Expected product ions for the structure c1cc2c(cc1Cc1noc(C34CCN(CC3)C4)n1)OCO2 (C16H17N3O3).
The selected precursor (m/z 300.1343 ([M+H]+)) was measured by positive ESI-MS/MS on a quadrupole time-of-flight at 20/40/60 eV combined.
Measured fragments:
77.038 16
79.054 5
105.034 7
135.044 100
300.135 47
